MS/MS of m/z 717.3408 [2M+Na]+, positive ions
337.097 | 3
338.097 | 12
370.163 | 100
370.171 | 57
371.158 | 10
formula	C20H21N5O
fragments	370.163 C20H21N5NaO+
instrument	Bruker timsTOF Pro 2
collision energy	40 eV
ccs	279.5
